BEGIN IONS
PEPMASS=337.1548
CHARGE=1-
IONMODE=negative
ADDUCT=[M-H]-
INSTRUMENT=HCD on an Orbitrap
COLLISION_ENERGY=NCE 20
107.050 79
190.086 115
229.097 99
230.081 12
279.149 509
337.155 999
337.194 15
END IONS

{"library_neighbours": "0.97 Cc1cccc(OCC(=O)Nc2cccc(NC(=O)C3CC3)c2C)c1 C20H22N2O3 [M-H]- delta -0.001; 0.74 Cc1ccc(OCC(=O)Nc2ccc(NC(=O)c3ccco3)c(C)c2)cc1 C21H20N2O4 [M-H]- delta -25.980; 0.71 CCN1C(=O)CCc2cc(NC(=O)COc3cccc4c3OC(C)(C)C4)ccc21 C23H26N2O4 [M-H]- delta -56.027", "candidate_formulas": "C16H26F3O2P (-0.5 ppm), C20H22N2O3 (-2.9 ppm), C13H27FN4OS2 (+3.1 ppm), C11H24FN6O3P (-3.2 ppm); 22 CHNOPSFCl formulas within 5 ppm", "formula": "C20H22N2O3", "fragments": "279.149 C18H19N2O-, 229.097 C13H13N2O2-, 107.050 C7H7O-", "smiles": "Cc1ccc(NC(=O)COc2ccccc2C)cc1NC(=O)C1CC1"}
